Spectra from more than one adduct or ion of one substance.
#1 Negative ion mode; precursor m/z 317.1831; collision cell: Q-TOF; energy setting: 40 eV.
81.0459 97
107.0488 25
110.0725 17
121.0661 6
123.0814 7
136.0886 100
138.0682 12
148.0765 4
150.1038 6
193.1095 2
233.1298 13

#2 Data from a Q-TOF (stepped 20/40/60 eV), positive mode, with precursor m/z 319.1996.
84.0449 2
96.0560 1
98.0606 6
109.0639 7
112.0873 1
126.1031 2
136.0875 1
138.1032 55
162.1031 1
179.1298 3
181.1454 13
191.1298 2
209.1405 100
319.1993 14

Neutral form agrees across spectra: 318.1904 from 317.1831 as [M-H]-, 318.1923 from 319.1996 as [M+H]+.
What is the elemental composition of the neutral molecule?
C14H22N8O
Fragment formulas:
from the [M+H]+ precursor, 209.1405 C10H17N4O+, 181.1454 C9H17N4+, 179.1298 C9H15N4+, 138.1032 C7H12N3+, 98.0606 C5H8NO+
Putative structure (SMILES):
CCCc1n[nH]c(C2CN(Cc3nnnn3C3CC3)CCO2)n1
